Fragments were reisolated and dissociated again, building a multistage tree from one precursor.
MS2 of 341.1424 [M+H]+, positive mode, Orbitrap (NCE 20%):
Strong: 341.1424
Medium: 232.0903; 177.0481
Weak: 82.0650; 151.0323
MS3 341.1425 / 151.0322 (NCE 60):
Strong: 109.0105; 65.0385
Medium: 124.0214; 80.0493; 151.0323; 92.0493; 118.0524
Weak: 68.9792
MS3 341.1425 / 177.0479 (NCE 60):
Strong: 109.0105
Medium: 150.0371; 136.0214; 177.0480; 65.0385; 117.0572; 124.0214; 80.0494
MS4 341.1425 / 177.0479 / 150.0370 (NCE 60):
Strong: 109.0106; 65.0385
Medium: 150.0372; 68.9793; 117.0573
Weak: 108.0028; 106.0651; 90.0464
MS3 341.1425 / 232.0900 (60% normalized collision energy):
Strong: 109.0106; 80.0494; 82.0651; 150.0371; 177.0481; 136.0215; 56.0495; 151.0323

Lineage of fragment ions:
C18H21N4OS+, minus C11H14N2O gives C7H7N2S+
C18H21N4OS+, minus C9H12N2O gives C9H9N2S+, minus CHN gives C8H8NS+
C18H21N4OS+, minus C6H7NO gives C12H14N3S+
formula: C18H20N4OS
smiles: c12ccccc1nc(N1CCN(Cc3cc(C4CC4)on3)CC1)s2
